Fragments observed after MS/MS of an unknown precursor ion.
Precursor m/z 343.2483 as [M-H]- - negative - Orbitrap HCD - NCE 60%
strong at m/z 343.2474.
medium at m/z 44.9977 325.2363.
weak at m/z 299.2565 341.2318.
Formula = C19H36O5
Rdbe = 2
Groups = carboxylic acid, alcohol
Name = bempedoic acid
Smiles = CC(C)(CCCCCC(O)CCCCCC(C)(C)C(=O)O)C(=O)O
